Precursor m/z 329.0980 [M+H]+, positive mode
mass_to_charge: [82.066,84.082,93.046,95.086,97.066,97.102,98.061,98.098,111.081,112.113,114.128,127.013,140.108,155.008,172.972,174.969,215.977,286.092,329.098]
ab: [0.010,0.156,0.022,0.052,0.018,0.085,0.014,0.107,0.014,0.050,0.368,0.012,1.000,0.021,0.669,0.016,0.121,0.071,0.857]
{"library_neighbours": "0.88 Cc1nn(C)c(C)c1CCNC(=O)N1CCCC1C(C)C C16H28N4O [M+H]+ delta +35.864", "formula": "C13H21BrN4O", "fragments": "172.972 C5H6BrN2+; 140.108 C8H14NO+; 114.128 C7H16N+", "smiles": "c1(Br)cn(C)nc1CNC(=O)N1CCCC(C)CC1", "instrument": "Bruker timsTOF Pro 2", "collision_energy": "stepped 20/40/60 eV", "ccs": "169.8"}
